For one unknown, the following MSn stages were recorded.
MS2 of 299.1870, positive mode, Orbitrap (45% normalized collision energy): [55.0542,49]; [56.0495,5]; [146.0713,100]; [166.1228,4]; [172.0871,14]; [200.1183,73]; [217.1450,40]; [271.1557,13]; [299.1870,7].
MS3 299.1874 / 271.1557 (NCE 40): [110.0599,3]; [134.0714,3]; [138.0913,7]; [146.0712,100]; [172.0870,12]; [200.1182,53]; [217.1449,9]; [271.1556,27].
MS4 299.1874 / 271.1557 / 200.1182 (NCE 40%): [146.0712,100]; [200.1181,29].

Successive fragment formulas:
C17H23N4O+, minus C2H4 gives C15H19N4O+, minus C3H5NO gives C12H14N3+
{"adduct": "[M+H]+", "formula": "C17H22N4O", "smiles": "O=C(NC1CCN(c2nc3ccccc3[nH]2)CC1)C1CCC1"}
